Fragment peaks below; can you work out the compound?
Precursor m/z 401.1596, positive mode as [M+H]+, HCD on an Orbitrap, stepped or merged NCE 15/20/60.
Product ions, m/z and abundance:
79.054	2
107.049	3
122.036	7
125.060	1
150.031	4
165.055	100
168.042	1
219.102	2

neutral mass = 400.1522
formula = C22H24O7
smiles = CC=CC1=CC2=C(CO1)C(=O)C(C)(OC(=O)c1c(C)cc(O)cc1OC)C(O)C2
name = Kasanosin C
